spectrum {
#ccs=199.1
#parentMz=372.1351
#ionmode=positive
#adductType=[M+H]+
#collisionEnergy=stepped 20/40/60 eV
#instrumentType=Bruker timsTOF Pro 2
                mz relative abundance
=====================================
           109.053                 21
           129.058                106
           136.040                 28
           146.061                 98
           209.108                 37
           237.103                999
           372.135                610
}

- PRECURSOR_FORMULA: C22H18N3O3+
- Composition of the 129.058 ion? C9H7N+
- Molecular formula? C22H17N3O3
- Degrees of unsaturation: 16
- Functional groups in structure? amide; benzene ring; pyridine
- Give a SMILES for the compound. Cc1ccc(C(=O)Nc2ccc(Oc3ccnc4ccccc34)cc2)c(=O)[nH]1
- Known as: 6-methyl-2-oxo-N-[4-(quinolin-4-yloxy)phenyl]-1,2-dihydropyridine-3-carboxamide
